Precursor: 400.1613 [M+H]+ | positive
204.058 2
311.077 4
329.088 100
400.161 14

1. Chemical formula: C20H22FN5OS
2. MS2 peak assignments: 329.088 C16H14FN4OS+, 311.077 C16H12FN4S+
3. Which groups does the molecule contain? amide; tertiary amine; benzene ring; pyrrolidine; thiophene; aryl fluoride
4. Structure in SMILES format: Cc1nc(C(=O)NCC(c2cccs2)N2CCCC2)nn1-c1ccc(F)cc1
5. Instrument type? Bruker timsTOF Pro 2
6. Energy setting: 20 eV
7. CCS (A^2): 199.9
